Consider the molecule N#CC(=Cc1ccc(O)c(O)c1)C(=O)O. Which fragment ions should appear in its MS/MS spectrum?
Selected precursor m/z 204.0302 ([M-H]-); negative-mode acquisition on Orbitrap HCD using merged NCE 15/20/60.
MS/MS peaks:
160.040,100% = C9H6NO2-
131.037,11% = C8H5NO-
204.030,11% = C10H6NO4-
109.029,10% = C6H5O2-
159.033,8% = C9H5NO2-
114.035,4% = C8H4N-
